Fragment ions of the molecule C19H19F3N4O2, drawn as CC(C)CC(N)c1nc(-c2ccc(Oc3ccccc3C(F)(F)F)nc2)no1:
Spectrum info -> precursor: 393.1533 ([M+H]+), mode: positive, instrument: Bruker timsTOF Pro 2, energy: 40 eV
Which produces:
86.097 3 C5H12N+
225.046 3
245.053 100
260.064 3
261.049 8
288.059 54 C14H8F2N3O2+
373.147 5 C19H19F2N4O2+
CCS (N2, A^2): 197.3
